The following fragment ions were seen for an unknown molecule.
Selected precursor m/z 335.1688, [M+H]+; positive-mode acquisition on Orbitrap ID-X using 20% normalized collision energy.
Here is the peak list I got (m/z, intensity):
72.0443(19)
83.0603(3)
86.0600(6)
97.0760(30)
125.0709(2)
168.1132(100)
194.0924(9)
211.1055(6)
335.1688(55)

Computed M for [M+H]+: 335.1688 - 1.0073 = 334.1615
Within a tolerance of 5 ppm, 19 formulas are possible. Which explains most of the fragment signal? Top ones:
C12H18N10O2 +0.3 ppm, 100%
C14H21F3N4O2 -0.4 ppm, 100%
C11H22N6O6 +4.3 ppm, 95%
C10H23N8O3P -4.6 ppm, 100%
On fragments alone C14H21F3N4O2 and C12H18N10O2 are a draw. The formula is C14H21F3N4O2 (-0.4 ppm, RDBE 5).
Peak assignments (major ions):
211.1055 C8H14F3N2O+, loss of C6H8N2O
194.0924 C9H12N3O2+, loss of C5H10F3N
168.1132 C8H14N3O+, loss of C6H8F3NO
97.0760 C5H9N2+, loss of C9H13F3N2O2
72.0443 C3H6NO+, loss of C11H16F3N3O
Fragment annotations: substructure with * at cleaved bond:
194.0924 *C(=O)N1CCOC(c2ccnn2C)C1
168.1132 *N1CCOC(c2ccnn2C)C1
97.0760 *C(*)c1ccnn1C
Thus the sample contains 2-(1-methyl-1H-pyrazol-5-yl)-N-[(2S)-1,1,1-trifluoro-3-methylbutan-2-yl]morpholine-4-carboxamide (C14H21F3N4O2), drawn as CC(C)C(NC(=O)N1CCOC(c2ccnn2C)C1)C(F)(F)F.
